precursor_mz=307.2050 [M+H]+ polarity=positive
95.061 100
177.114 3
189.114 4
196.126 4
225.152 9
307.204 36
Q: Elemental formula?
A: C15H23FN6
Q: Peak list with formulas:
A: 225.152 C11H18FN4+; 196.126 C10H15FN3+; 189.114 C10H13N4+; 177.114 C9H13N4+; 95.061 C5H7N2+
Q: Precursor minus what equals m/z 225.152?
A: C4H6N2
Q: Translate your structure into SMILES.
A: Cn1cncc1CNCC1CC(F)CN1Cc1nccn1C
Q: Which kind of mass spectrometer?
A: Bruker timsTOF Pro 2
Q: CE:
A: 20/40/60 eV combined
Q: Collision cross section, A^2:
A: 169.2
